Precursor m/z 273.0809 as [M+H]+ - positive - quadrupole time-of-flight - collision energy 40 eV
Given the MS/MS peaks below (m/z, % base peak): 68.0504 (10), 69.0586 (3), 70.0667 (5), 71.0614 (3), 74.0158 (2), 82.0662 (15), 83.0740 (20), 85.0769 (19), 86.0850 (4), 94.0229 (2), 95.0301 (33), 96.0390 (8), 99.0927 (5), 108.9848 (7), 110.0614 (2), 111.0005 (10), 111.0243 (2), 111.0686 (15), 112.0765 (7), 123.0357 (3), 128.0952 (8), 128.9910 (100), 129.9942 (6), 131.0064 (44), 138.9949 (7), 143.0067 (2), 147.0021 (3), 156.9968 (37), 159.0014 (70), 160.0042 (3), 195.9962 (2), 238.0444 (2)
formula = C12H14ClFN2O2
smiles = NC1CCN(C(=O)COc2ccc(F)c(Cl)c2)C1
